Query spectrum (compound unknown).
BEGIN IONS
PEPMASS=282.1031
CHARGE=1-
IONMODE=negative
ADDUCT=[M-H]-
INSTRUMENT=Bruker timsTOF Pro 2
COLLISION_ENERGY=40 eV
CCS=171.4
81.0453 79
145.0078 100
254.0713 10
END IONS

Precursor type [M-H]-; M(neutral) = 282.1031 + 1.0073 = 283.1104 Da.
Formula: C11H17N5O2S, +0.3 ppm, RDBE 6 (one of 22 candidates at 10 ppm).
How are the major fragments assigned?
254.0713 C9H12N5O2S-, loss of ethylene (C2H4)
145.0078 C4H5N2O2S-, loss of C7H11N3
81.0453 C4H5N2-, loss of C7H11N3O2S
Solution: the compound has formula C11H17N5O2S and SMILES CCn1nc(C)c(NS(=O)(=O)c2ccnn2C)c1C.
